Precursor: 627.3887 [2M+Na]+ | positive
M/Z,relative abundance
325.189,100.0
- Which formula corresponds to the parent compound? C18H26N2O2
- MS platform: Bruker timsTOF Pro 2
- CE: 20/40/60 eV combined
- CCS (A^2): 242.3
